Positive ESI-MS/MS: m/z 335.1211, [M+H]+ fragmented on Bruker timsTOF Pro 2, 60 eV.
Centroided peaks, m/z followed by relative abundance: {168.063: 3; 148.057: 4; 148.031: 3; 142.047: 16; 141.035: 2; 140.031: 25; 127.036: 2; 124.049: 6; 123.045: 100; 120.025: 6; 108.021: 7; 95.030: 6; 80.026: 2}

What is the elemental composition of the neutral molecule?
C17H16F2N2O3
2D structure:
CCc1ccc(C(=O)NC2CCN(c3c(F)cccc3F)C2=O)o1
What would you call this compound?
N-[1-(2,6-difluorophenyl)-2-oxopyrrolidin-3-yl]-5-ethylfuran-2-carboxamide
